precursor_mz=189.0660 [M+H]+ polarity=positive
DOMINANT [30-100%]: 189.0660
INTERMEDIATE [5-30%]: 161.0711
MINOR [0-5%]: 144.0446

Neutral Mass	188.0586
Candidate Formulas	C10H8N2O2 (+0.8 ppm), C7H12ClF3 (+4.0 ppm), C5H11F3N2S (-4.2 ppm)
Formula	C10H8N2O2
Fragments	161.0711 C9H9N2O+
Name	4-aminoisoquinoline-3-carboxylic acid
Smiles	OC(=O)c1ncc2ccccc2c1N
Instrument	Orbitrap ID-X
Collision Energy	NCE 20
